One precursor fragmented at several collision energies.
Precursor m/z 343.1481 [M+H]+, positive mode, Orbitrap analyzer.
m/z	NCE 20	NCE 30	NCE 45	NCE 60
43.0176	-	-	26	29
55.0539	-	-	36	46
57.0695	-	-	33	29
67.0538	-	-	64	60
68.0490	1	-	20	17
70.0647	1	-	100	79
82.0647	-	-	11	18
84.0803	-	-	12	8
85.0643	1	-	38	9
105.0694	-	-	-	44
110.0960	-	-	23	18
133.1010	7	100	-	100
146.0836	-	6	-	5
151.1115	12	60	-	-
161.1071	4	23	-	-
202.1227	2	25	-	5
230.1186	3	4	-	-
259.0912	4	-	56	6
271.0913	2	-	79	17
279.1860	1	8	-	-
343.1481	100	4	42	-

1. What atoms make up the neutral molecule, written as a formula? C16H23FN2O3S
2. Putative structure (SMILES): Cc1cc(F)ccc1S(=O)(=O)NC1CCN(C2CCOCC2)C1
